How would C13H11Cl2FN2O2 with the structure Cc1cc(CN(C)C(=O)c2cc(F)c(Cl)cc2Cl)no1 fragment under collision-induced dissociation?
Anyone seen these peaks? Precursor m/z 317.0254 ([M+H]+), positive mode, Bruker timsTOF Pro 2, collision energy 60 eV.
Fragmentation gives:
**+++ 30-100%** 162.9517 [C6H2Cl2F+],190.9519
**++ 5-30%** 107.9764 [C6HCl+],126.9748 [C6HClF+],127.9825 [C6H2ClF+],142.9452 [C6HCl2+]
**+ 0-5%** 93.0138 [C6H2F+]
